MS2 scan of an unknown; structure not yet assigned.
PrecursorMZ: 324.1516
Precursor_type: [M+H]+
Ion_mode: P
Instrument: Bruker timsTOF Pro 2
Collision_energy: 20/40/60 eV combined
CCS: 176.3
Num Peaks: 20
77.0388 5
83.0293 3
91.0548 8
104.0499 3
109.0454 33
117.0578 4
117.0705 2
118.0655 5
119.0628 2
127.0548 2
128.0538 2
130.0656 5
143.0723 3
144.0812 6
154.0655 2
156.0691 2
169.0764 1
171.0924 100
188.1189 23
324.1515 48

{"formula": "C19H18FN3O", "smiles": "n1(-c2ccccc2)ccc(CCNC(=O)Cc2cccc(F)c2)n1"}
